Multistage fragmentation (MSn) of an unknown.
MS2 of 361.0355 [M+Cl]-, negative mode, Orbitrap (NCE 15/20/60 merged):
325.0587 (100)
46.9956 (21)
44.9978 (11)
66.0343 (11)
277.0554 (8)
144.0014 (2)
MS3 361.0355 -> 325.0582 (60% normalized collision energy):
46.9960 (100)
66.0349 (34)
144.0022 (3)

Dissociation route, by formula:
C15H16Cl2FN2OS- -(ClH)-> C15H15ClFN2OS-
What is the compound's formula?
C15H16ClFN2OS
Putative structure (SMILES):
CSCCC(C(=O)Nc1ccc(F)c(Cl)c1)n1cccc1
Give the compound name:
N-(3-chloro-4-fluorophenyl)-4-(methylsulfanyl)-2-(1H-pyrrol-1-yl)butanamide
